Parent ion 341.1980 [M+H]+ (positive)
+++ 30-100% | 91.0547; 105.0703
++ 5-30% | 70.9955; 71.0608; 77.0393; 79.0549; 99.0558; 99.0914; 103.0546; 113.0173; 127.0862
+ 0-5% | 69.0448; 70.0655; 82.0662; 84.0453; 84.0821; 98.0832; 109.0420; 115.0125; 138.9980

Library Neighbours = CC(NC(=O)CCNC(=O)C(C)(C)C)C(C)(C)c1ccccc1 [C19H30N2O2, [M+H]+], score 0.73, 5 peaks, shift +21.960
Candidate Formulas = C19H24N4O2 (+2.3 ppm), C11H28N6O4S (+4.3 ppm), C16H34ClO3P (-7.9 ppm), C12H29N4O5P (+9.3 ppm), C9H28N10S2 (-9.6 ppm); 37 CHNOPSFCl formulas within 10 ppm
Formula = C19H24N4O2
Diagnostic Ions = 91.0547 = benzyl/tropylium; 77.0393 = phenyl
Smiles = O=C(CCc1ccccc1)N1CCCN(c2nc(C3CC3)no2)CC1
Name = 1-[4-(3-cyclopropyl-1,2,4-oxadiazol-5-yl)-1,4-diazepan-1-yl]-3-phenylpropan-1-one
Instrument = Bruker timsTOF Pro 2
Collision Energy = 60 eV
Ccs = 174.7
